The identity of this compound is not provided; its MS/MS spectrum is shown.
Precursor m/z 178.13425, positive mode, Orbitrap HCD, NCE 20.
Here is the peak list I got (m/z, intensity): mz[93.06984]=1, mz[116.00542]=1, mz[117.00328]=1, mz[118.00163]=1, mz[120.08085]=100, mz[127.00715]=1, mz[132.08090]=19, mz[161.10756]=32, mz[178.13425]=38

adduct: [M+H]+
neutral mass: 177.1266
fragments: 161.10756 C10H13N2+, 132.08090 C9H10N+, 120.08085 C8H10N+
formula: C10H15N3
rdbe: 5
smiles: CC(N)=NCc1cccc(CN)c1
